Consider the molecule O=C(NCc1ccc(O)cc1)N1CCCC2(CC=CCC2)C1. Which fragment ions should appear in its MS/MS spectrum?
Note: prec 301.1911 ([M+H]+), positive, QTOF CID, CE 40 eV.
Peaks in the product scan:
productMz = { 77.0391,79.0548,81.0706,86.0603,91.0549,93.0703,100.0763,107.0494,107.0859,121.1017,122.0969,133.1013,135.1172,136.0762,150.1281,152.1437,161.0960,178.1228,195.1497 };
y = { 91,64,34,37,34,119,23,999,28,26,30,28,55,28,124,215,27,247,51 };
assignment = ["C6H5+","C6H7+","C6H9+","C4H8NO+","C7H7+","C7H9+","C5H10NO+","C7H7O+","C8H11+","C9H13+","C8H12N+","C10H13+","C10H15+","C8H10NO+","C10H16N+","C10H18N+","C11H13O+","C11H16NO+","C11H19N2O+"]
